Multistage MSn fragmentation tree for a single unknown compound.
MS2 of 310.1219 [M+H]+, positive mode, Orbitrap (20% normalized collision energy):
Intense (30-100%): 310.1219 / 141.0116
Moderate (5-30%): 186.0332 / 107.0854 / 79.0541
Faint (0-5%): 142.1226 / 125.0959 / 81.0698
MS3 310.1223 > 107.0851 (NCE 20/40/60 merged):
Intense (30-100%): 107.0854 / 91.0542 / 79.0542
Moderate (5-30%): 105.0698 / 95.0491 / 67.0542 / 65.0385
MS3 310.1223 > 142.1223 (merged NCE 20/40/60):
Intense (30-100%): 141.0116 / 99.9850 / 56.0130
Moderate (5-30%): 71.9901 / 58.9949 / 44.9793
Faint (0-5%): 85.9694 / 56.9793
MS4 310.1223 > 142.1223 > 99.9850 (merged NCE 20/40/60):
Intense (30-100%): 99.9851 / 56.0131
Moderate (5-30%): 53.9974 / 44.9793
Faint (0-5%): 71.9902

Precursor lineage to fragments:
C14H20N3O3S+ -(C6H9N3O3S)-> C8H11+
C14H20N3O3S+ -(C6H4N2O2S)-> C8H16NO+
1. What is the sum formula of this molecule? C14H19N3O3S
2. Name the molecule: rac-N-[(1R,5R,6S)-3-(hydroxymethyl)bicyclo[3.2.0]heptan-6-yl]-N'-(2-methyl-1,3-thiazol-5-yl)ethanediamide
3. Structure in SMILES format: Cc1ncc(NC(=O)C(=O)NC2CC3CC(CO)CC32)s1
